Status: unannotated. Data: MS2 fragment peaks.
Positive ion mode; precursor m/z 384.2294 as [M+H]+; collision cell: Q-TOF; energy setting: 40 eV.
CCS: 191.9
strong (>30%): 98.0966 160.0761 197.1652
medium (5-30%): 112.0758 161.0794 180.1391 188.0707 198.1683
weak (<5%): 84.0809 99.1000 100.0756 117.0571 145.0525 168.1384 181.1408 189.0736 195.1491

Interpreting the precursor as [M+H]+ gives M = 384.2294 - 1.0073, i.e. 383.2221 Da.
How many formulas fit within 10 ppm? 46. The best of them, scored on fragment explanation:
C15H29N9OS +1.4 ppm, 91%
C22H29N3O3 +3.2 ppm, 94%
C16H30N7O2P +5.9 ppm, 95%
C17H27F2N7O -6.2 ppm, 91%
C15H26FN9O2 +7.2 ppm, 95%
Fragment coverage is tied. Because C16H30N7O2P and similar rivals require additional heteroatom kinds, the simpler C22H29N3O3 is chosen (+3.2 ppm; RDBE 10).
Major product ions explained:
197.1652 C11H21N2O+, loss of C11H9NO2
188.0707 C11H10NO2+, loss of C11H20N2O
180.1391 C11H18NO+, loss of C11H12N2O2
160.0761 C10H10NO+, loss of C12H20N2O2
145.0525 C9H7NO+, loss of C13H23N2O2
112.0758 C6H10NO+, loss of C16H20N2O2
98.0966 C6H12N+, loss of C16H18N2O3
Putative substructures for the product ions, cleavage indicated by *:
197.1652 *N1CCC(CN2CCCCC2=O)CC1
188.0707 *C(=O)Cc1c[nH]c2ccc(OC)cc12
180.1391 *CCC(CC*)CN1CCCCC1=O
160.0761 *Cc1c[nH]c2ccc(OC)cc12
We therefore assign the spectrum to COc1ccc2[nH]cc(CC(=O)N3CCC(CN4CCCCC4=O)CC3)c2c1, a compound of formula C22H29N3O3.
